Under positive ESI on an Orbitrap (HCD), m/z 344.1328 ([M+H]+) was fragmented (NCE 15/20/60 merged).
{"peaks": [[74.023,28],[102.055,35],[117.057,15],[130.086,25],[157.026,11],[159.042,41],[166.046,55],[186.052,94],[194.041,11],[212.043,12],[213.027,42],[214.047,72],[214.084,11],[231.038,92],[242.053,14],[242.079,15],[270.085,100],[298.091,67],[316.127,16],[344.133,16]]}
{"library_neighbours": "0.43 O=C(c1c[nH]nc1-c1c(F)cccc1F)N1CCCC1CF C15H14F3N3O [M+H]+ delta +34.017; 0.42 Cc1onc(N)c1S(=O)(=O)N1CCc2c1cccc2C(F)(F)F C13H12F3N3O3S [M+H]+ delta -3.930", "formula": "C14H16F3N5O2", "fragments": "298.091 C12H11F3N5O+; 130.086 C6H12NO2+; 102.055 C4H8NO2+", "smiles": "CCOCCCNC(=O)c1nnn(-c2ccc(C(F)(F)F)cc2)n1"}
